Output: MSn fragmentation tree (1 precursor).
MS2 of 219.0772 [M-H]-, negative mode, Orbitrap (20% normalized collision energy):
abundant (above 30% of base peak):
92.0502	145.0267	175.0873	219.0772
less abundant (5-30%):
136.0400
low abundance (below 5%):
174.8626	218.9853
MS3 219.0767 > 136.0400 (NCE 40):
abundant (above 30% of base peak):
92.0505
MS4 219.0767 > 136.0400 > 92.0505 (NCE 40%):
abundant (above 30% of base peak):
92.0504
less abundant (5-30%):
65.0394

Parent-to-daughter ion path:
C11H11N2O3- -(C4H5NO)-> C7H6NO2- -(CO2)-> C6H6N-
1. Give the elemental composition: C11H12N2O3
2. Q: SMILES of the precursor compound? O=C(Nc1ccc(C(=O)O)cc1)NC1CC1
3. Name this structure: 4-[(cyclopropylcarbamoyl)amino]benzoic acid
